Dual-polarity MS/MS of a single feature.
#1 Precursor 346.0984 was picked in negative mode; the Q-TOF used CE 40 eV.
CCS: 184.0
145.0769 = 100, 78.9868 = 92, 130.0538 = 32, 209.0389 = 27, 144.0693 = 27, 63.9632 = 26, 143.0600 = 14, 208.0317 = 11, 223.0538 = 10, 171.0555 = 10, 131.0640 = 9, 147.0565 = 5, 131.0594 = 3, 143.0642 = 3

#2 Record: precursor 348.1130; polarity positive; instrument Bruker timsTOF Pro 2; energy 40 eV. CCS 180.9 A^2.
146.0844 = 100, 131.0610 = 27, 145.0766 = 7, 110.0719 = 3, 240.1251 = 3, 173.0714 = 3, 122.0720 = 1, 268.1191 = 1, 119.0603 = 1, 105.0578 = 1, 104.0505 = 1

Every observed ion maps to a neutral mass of 347.1057 from 346.0984 as [M-H]-, 347.1057 from 348.1130 as [M+H]+.
Anyone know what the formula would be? C15H17N5O3S. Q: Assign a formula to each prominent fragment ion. from the [M-H]- precursor, 209.0389 C9H9N2O2S-, 145.0769 C9H9N2-, 144.0693 C9H8N2-, 130.0538 C8H6N2-, 78.9868 CH3O2S-. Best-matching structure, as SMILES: O=S(C)(=O)Cc1nc2ccccc2n1CC(=O)Nc1cnn(C)c1.
